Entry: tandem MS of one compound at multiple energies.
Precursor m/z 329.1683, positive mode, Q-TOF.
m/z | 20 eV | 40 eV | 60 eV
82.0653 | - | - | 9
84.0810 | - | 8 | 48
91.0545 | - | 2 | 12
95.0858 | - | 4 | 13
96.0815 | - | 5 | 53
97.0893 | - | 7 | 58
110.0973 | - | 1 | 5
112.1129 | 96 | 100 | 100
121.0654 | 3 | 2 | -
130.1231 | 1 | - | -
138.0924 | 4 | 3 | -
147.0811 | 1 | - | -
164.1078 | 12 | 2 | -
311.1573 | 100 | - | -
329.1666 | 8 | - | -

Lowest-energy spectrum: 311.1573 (C16H21F2N2O2+) on top. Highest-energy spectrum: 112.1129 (C7H14N+) on top.
adduct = [M+H]+
formula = C16H22F2N2O3
smiles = CC(C)(O)C1CCCN1C(=O)NCCOc1ccc(F)cc1F
